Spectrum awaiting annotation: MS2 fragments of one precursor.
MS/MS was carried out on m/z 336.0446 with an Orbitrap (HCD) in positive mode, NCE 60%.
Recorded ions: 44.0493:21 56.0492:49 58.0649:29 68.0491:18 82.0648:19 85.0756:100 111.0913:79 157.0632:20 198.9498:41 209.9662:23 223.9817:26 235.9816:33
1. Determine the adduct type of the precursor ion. [M+H]+
2. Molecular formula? C13H14BrN5O
3. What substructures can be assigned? lactam, tertiary amine, aniline nitrogen, nitrile, pyridine, piperazine, aryl bromide
4. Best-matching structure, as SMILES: N#Cc1cc(Br)cnc1N1CC(N2CCNC(=O)C2)C1
